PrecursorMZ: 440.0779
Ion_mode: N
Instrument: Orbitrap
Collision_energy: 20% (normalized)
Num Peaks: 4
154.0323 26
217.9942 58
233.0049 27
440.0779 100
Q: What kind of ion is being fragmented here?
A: [M-H]-
Q: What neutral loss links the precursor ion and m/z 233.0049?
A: C11H13NOS
Q: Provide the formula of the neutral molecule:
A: C18H23N3O4S3
Q: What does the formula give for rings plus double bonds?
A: 9
Q: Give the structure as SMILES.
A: CN(C)C(=O)c1csc(S(=O)(=O)N2CCC(C(=O)NCc3cccs3)CC2)c1
Q: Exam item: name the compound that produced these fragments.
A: 1-{[4-(DIMETHYLCARBAMOYL)THIOPHEN-2-YL]SULFONYL}-N-[(THIOPHEN-2-YL)METHYL]PIPERIDINE-4-CARBOXAMIDE
